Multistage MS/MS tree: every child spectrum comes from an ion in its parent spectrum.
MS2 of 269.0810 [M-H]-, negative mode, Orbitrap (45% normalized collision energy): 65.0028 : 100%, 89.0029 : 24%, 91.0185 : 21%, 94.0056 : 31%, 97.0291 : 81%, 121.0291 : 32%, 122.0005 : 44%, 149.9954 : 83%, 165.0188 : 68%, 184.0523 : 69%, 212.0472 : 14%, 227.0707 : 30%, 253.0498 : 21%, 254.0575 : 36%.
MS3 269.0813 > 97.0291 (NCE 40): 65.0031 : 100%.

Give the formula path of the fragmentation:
C16H13O4- -(C11H8O2)-> C5H5O2-
{"formula": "C16H14O4", "smiles": "COc1cc(O)cc2c1C(=O)CC(c1ccccc1)O2", "name": "Alpinetin", "reported_from": "Boesenbergia rotunda, Alpinia mutica and 13 more"}
